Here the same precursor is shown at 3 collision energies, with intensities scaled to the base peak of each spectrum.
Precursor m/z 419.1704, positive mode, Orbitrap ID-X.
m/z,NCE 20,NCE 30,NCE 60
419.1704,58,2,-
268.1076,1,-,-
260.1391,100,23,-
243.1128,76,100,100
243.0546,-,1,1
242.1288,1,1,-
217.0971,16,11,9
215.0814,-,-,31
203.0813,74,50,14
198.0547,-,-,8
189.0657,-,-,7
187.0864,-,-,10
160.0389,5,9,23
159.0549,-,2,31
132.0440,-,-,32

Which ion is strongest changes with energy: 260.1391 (C14H18N3O2+) at the low end, 243.1128 (C14H15N2O2+) at the high end.
Question: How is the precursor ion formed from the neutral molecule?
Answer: [M+H]+
Question: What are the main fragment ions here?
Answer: 260.1391 C14H18N3O2+; 243.1128 C14H15N2O2+; 217.0971 C12H13N2O2+; 215.0814 C12H11N2O2+; 203.0813 C11H11N2O2+; 187.0864 C11H11N2O+; 160.0389 C9H6NO2+; 159.0549 C9H7N2O+
Question: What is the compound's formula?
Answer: C23H22N4O4
Question: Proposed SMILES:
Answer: CCOc1ccc(-c2ccc(=O)n(CCNC(=O)Cc3noc4ccccc34)n2)cc1
